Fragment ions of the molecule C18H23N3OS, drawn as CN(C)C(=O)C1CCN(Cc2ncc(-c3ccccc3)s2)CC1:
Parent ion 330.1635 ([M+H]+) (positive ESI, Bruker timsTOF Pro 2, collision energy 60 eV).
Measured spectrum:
174.0379 0.28 C10H8NS+
169.1348 0.26 C9H17N2O+
147.0269 0.61
141.0581 0.03
140.1075 0.73 C8H14NO+
140.0501 0.04
134.0191 0.57
130.0660 0.10
128.0501 0.10
126.0920 0.40 C7H12NO+
124.0765 0.07 C7H10NO+
112.1123 0.04 C7H14N+
103.0547 0.29
98.0971 0.03 C6H12N+
96.0812 1.00 C6H10N+
94.0654 0.09 C6H8N+
81.0574 0.04 C5H7N+
80.0499 0.04 C5H6N+
77.0388 0.03 C6H5+
72.0445 0.15 C3H6NO+
